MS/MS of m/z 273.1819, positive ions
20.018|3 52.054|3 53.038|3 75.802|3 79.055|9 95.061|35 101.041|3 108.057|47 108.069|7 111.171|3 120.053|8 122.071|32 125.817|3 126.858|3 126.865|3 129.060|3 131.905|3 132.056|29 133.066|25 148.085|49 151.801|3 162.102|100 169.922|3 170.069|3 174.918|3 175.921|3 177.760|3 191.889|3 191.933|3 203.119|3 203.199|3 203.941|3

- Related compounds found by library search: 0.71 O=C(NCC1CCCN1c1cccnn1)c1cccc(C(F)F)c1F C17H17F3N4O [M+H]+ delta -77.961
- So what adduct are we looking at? [M+H]+
- Formula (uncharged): C14H20N6
- Rings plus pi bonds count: 8
- Predicted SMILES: Cn1ccnc1CNCC1CCCN1c1cccnn1
- Which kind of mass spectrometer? Bruker timsTOF Pro 2
- CE: 60 eV
- CCS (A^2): 159.2
